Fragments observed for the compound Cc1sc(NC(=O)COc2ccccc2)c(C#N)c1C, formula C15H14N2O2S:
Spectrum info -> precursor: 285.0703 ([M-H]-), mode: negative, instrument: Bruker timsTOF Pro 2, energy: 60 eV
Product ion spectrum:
65.016  7, 81.976  6, 93.035  100 C6H5O-, 117.048  2, 150.025  2 C7H6N2S-
Collision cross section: 170.8
